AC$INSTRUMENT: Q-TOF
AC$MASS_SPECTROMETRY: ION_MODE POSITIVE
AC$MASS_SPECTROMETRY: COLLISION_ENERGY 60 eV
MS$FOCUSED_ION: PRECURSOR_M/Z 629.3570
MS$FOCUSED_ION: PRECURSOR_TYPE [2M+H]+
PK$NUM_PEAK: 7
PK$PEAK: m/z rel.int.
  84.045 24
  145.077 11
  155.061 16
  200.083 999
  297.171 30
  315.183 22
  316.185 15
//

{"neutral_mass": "314.1743", "formula": "C17H22N4O2", "fragments": "297.171 C17H21N4O+; 200.083 C11H10N3O+", "smiles": "CCc1c(C(=O)N2CC(C)OC(C)C2)cnn1-c1ccccn1"}
